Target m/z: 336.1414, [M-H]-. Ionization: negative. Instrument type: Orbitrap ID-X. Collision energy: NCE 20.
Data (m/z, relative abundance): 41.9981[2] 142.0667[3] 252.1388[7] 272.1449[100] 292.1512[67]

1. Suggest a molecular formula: C18H21F2NO3
2. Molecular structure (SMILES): O=C(C1CCC(F)(F)CC1)N1CCC(C(=O)O)(c2ccccc2)C1
